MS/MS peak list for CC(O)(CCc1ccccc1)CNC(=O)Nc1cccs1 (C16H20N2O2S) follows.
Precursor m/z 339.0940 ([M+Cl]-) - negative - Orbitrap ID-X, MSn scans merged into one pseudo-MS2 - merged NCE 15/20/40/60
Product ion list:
Ion m/z  Abundance
339.0939  0.50
303.1168  0.92
204.1025  0.96
98.0070  0.22
41.9983  1.00
